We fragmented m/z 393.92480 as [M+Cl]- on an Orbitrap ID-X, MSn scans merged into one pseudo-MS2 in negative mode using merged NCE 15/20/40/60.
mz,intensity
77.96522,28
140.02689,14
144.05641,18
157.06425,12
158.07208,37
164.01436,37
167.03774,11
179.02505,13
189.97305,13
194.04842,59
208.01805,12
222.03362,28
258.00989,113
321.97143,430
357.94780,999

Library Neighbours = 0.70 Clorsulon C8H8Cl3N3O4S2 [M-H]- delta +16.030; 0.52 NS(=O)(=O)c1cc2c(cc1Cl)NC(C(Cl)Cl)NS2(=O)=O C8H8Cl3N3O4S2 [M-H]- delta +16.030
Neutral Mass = 358.9568
Formula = C9H11Cl2N3O4S2
Fragments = 357.94780 C9H10Cl2N3O4S2-, 321.97143 C9H9ClN3O4S2-, 258.00989 C9H9ClN3O2S-
Class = Organoheterocyclic compounds > Thiadiazines > Benzothiadiazines
Groups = aniline nitrogen, sulfonamide, benzene ring, aryl chloride
Smiles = c12cc(S(N)(=O)=O)c(Cl)cc1NC(CCl)N(C)S2(=O)=O
Name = methyclothiazide
